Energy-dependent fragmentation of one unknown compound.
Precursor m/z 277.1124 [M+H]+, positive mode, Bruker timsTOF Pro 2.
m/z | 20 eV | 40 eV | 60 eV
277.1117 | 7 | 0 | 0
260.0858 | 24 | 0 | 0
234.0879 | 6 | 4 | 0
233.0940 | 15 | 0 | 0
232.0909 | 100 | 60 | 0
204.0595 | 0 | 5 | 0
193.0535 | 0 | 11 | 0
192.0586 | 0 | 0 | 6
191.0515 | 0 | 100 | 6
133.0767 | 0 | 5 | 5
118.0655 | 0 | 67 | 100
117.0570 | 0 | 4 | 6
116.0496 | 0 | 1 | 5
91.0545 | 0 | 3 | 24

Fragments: 260.0858 C13H14N3OS+, 232.0909 C12H14N3S+, 91.0545 C7H7+
Formula: C13H16N4OS
Smiles: C(CC)(Sc1nnc(-c2ccc(C)cc2)[nH]1)C(N)=O
